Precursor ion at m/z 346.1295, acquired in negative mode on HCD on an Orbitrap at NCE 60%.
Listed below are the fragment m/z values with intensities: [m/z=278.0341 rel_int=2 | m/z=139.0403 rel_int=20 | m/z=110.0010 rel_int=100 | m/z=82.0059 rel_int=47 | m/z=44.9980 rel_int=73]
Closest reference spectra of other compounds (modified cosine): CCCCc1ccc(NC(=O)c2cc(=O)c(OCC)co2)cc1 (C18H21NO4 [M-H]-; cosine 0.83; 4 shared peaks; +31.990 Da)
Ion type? [M+HCOO]-
Formula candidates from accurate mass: C17H19NO4 (-0.4 ppm), C12H22F3NO2S (-3.4 ppm), C10H16F5N5 (-4.3 ppm), C10H16FN7O3 (+4.8 ppm); 17 CHNOPSFCl formulas within 5 ppm
Formula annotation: C17H19NO4
What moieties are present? amide, benzene ring
Inferred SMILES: CCOc1coc(C(=O)NCCCc2ccccc2)cc1=O
